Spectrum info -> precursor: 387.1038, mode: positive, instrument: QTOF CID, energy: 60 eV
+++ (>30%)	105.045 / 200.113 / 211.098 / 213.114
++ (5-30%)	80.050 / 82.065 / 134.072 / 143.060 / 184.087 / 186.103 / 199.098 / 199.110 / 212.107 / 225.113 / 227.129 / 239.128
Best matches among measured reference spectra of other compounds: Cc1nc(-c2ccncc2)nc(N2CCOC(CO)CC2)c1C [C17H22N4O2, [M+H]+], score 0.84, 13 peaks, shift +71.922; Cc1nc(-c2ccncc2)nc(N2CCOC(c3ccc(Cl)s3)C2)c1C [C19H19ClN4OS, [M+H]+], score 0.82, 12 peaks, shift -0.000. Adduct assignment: [M+H]+. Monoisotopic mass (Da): 386.0968. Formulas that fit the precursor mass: C25H11FN4 (-0.7 ppm), C19H19ClN4OS (-0.7 ppm), C16H20Cl2F4N2 (+6.6 ppm); 180 CHNOPSFCl formulas within 10 ppm. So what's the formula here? C19H19ClN4OS. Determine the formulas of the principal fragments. 213.114 C12H13N4+, 211.098 C12H11N4+, 186.103 C11H12N3+, 184.087 C11H10N3+, 105.045 C6H5N2+. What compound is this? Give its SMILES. Clc1ccc(C2CN(c3nc(-c4cccnc4)nc(C)c3C)CCO2)s1. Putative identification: 2-(5-chlorothiophen-2-yl)-4-[5,6-dimethyl-2-(pyridin-3-yl)pyrimidin-4-yl]morpholine.
